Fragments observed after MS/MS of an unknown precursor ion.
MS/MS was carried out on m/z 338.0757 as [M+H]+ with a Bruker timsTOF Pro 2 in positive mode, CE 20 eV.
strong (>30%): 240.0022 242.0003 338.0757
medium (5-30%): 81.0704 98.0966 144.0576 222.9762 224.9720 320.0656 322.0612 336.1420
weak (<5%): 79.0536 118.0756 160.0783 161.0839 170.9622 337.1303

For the [M+H]+ case the neutral comes to 338.0757 - 1.0073 = 337.0684 Da.
Elemental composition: C16H20BrNO2, +2.0 ppm, RDBE 7.
Product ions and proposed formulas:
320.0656 C16H19BrNO+, loss of water (H2O)
240.0022 C10H11BrNO+, loss of C6H10O
222.9762 C10H8BrO+, loss of C6H13NO
144.0576 C10H8O+, loss of C6H13BrNO
98.0966 C6H12N+, loss of C10H9BrO2
81.0704 C6H9+, loss of C10H12BrNO2
Verdict: O=C(NC1CCC(O)CC1)C1CC1c1cccc(Br)c1 (formula C16H20BrNO2).
